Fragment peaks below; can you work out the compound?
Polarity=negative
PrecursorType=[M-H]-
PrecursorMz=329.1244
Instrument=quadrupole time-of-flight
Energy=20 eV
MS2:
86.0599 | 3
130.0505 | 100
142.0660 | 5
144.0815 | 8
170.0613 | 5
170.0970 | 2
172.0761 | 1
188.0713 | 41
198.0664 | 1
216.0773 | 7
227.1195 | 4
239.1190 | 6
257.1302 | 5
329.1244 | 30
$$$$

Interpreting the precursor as [M-H]- gives M = 329.1244 + 1.0073, i.e. 330.1317 Da.
How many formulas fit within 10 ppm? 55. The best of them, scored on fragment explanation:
C10H19N8O3P -0.3 ppm, 100%
C16H18N4O4 -3.4 ppm, 100%
C9H23N4O7P +3.8 ppm, 98%
C14H17F3N4O2 +4.0 ppm, 99%
C9H24ClN6O3P -5.8 ppm, 100%
Equal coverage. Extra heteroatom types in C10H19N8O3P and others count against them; C16H18N4O4 stands (-3.4 ppm, RDBE 10).
Which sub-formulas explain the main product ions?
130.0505 C5H8NO3-, loss of C11H9N3O
86.0599 C4H8NO-, loss of C12H9N3O3
Formula C16H18N4O4 - structure Cc1c(CC(=O)N2CCOCC2C(=O)O)nnn1-c1ccccc1.
